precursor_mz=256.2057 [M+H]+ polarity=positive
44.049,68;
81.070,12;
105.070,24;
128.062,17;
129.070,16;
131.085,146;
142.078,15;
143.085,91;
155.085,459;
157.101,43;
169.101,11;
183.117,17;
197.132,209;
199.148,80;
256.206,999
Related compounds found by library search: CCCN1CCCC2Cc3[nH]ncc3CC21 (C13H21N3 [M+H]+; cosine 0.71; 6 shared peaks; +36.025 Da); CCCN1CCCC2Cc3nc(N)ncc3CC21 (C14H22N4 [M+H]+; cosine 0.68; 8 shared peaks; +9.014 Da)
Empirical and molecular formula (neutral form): C18H25N
Formula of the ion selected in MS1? C18H26N+
What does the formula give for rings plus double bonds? 7
Chemical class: Alkaloids and derivatives > Morphinans
Present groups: tertiary amine, benzene ring, piperidine
2D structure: Cc1ccc2c(c1)C13CCCCC1C(C2)N(C)CC3
Structure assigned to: N,3-Dimethylmorphinan
MS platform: Orbitrap ID-X
Which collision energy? merged NCE 20/45/60
